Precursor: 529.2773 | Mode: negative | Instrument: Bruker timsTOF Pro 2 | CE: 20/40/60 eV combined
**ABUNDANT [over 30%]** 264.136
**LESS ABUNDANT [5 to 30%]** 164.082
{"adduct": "[2M-H]-", "formula": "C13H19N3O3", "precursor_ion": "C26H37N6O6-", "fragments": "264.136 C13H18N3O3-, 164.082 C8H10N3O-", "smiles": "n1cncc(C(=O)NCC(C)(C)C(=O)O)c1C(C)C"}
